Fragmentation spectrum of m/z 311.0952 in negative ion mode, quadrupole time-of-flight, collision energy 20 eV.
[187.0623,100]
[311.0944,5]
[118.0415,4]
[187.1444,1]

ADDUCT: [M-H]-
FORMULA: C16H13FN4O2
FRAGMENTS: 187.0623 C9H7N4O-, 118.0415 C6H4N3-
GROUPS: amide; benzene ring; pyridine; imidazole; aryl fluoride
SMILES: c1ccc(F)c2c1OCCN(C(=O)c1ccc3nc[nH]c3n1)C2
